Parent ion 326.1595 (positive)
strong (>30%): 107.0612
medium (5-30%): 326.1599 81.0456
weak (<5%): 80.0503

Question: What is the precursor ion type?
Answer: [M+H]+
Question: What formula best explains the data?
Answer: C15H18F3N5
Question: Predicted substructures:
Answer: tertiary amine, piperidine, pyrazole, trifluoromethyl
Question: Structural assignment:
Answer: C=Cn1cc(CN2CCCC(n3ccc(C(F)(F)F)n3)C2)cn1
Question: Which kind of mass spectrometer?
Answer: Bruker timsTOF Pro 2
Question: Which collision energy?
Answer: stepped 20/40/60 eV
Question: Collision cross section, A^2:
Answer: 169.2
